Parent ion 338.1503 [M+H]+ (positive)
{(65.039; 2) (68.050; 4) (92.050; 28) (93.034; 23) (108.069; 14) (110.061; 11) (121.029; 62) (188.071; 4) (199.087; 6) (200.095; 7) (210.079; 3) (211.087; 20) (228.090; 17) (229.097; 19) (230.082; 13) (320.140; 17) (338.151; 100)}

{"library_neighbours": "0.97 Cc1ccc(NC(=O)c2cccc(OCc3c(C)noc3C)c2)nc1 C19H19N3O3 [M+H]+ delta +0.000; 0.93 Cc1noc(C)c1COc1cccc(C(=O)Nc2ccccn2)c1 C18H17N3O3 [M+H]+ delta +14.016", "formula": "C19H19N3O3", "groups": "amide, benzene ring, pyridine", "smiles": "Cc1cccnc1NC(=O)c1cccc(OCc2c(C)noc2C)c1", "name": "3-[(3,5-dimethyl-1,2-oxazol-4-yl)methoxy]-N-(3-methylpyridin-2-yl)benzamide", "instrument": "Bruker timsTOF Pro 2", "collision_energy": "stepped 20/40/60 eV", "ccs": "174.0"}
